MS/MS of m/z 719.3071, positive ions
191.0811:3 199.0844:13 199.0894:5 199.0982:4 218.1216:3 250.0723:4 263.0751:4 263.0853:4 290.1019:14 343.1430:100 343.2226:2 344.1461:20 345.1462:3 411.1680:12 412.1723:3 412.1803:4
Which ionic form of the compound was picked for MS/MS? [2M+Na]+
Monoisotopic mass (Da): 348.1586
Which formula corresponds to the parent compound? C20H20N4O2
Major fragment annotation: 199.0982 C11H11N4+
Resolved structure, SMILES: C#CCCC1(CCNC(=O)c2nc(-c3ccccc3)oc2C2CC2)N=N1
Name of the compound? N-{2-[3-(but-3-yn-1-yl)-3H-diazirin-3-yl]ethyl}-5-cyclopropyl-2-phenyl-1,3-oxazole-4-carboxamide
Instrument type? Bruker timsTOF Pro 2
Energy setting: 60 eV
CCS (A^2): 270.3
